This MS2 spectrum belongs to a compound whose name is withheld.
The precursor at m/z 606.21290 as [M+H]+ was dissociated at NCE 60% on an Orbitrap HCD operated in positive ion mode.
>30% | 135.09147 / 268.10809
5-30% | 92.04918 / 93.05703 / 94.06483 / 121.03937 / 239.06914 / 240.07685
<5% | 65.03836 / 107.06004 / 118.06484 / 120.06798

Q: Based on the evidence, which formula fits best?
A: C32H27F4N5O3
Q: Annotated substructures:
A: amide; benzene ring; pyridine; pyrimidine; trifluoromethyl; aryl fluoride
Q: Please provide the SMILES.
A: CCOc1ccc(-n2c(C(C)N(Cc3cccnc3)C(=O)Cc3ccc(F)c(C(F)(F)F)c3)nc3ncccc3c2=O)cc1
